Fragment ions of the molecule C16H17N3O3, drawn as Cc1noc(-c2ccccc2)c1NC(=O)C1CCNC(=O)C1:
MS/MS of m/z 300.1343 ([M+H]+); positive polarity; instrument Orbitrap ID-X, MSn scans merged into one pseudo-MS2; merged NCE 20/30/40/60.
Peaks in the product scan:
51.023;372 = C4H3+, 55.018;285 = C3H3O+, 55.054;323 = C4H7+, 70.065;163 = C4H8N+, 77.038;193 = C6H5+, 95.049;389 = C6H7O+, 98.060;420 = C5H8NO+, 103.054;226, 105.033;606, 126.055;999 = C6H8NO2+, 130.065;692 = C9H8N+, 132.068;69 = C8H8N2+, 134.060;51, 147.091;138 = C9H11N2+, 158.060;184 = C10H8NO+, 160.075;96 = C10H10NO+, 175.087;329 = C10H11N2O+, 257.129;143 = C15H17N2O2+, 283.109;94 = C16H15N2O3+, 300.135;110 = C16H18N3O3+
